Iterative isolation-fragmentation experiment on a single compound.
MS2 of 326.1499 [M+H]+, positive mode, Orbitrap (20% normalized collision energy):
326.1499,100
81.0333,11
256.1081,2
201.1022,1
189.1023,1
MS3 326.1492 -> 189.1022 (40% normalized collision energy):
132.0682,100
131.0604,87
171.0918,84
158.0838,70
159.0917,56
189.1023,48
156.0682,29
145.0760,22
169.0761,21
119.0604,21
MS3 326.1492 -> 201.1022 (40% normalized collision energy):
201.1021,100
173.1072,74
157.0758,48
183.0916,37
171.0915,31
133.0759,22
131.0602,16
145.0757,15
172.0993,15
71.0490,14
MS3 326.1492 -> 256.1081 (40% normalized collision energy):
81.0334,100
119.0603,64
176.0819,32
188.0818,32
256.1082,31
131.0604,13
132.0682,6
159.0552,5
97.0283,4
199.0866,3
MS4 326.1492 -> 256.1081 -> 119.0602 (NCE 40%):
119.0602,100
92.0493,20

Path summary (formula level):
C18H20N3O3+ -(C7H7NO2)-> C11H13N2O+
C18H20N3O3+ -(C6H7NO2)-> C12H13N2O+
C18H20N3O3+ -(C4H6O)-> C14H14N3O2+ -(C7H7NO2)-> C7H7N2+
Question: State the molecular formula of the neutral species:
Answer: C18H19N3O3
Question: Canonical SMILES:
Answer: O=C(Cn1c(C2CCCO2)nc2ccccc21)NCc1ccco1
